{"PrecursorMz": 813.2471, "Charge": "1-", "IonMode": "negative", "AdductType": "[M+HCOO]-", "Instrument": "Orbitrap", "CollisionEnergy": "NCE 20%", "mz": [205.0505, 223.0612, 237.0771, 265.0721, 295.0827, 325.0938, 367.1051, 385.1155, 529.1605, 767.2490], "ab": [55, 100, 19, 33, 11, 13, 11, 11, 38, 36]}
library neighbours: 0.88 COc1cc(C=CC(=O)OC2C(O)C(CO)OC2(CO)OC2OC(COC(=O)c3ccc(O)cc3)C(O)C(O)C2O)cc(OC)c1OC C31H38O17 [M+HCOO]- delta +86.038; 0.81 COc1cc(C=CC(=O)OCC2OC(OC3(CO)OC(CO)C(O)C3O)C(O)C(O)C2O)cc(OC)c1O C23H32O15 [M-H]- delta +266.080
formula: C35H44O19
fragments: 265.0721 C13H13O6-, 223.0612 C11H11O5-, 205.0505 C11H9O4-
class: Cinnamic acids and derivatives
name: Tenuifoliside C
smiles: COc1cc(C=CC(=O)OCC2OC(OC3(CO)OC(CO)C(O)C3OC(=O)C=Cc3cc(OC)c(OC)c(OC)c3)C(O)C(O)C2O)cc(OC)c1O
